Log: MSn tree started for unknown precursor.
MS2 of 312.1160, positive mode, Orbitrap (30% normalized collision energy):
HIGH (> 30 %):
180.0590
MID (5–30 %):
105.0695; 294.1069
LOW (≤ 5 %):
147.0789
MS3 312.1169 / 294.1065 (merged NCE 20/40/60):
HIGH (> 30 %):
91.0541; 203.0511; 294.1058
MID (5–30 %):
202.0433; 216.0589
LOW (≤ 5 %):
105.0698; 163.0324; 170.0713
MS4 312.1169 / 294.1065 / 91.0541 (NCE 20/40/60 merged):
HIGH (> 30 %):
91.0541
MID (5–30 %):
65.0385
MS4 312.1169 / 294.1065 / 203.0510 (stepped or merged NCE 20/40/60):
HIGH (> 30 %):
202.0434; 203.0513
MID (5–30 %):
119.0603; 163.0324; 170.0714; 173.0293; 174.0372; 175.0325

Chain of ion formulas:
C17H18N3OS+, minus H2O gives C17H16N3S+, minus C10H9N3S gives C7H7+
C17H18N3OS+, minus H2O gives C17H16N3S+, minus C7H7 gives C10H9N3S+
Q: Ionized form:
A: [M+H]+
Q: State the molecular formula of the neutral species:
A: C17H17N3OS
Q: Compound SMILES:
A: Cc1sc(-c2ccn[nH]2)cc1NC(=O)CCc1ccccc1
Q: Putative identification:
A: N-[2-METHYL-5-(1H-PYRAZOL-5-YL)THIOPHEN-3-YL]-3-PHENYLPROPANAMIDE
